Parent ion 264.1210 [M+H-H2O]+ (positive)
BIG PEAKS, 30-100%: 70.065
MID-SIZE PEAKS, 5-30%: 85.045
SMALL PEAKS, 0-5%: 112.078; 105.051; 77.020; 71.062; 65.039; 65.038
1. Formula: C12H18F3NO3
2. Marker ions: 70.065 = pyrrolinium (proline/pyrrolidine immonium)
3. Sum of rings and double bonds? 3
4. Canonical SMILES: CC(C)(CC(=O)N1CCCC1CC(=O)O)C(F)(F)F
5. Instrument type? Bruker timsTOF Pro 2
6. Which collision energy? 60 eV
7. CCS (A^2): 148.3
